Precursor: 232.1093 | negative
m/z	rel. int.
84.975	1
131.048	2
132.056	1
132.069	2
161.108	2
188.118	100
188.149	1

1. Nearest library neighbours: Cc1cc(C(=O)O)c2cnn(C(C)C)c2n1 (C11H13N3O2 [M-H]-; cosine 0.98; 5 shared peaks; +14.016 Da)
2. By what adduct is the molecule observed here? [M-H]-
3. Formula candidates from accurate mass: C12H15N3O2 (+0.6 ppm), C9H16FN3O3 (-4.3 ppm), C7H16ClN7 (+4.3 ppm)
4. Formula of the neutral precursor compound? C12H15N3O2
5. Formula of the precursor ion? C12H14N3O2-
6. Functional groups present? carboxylic acid, pyridine, pyrazole
7. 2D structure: CCC(C)n1ncc2c(C(=O)O)cc(C)nc21
8. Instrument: Orbitrap ID-X
9. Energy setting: NCE 30%
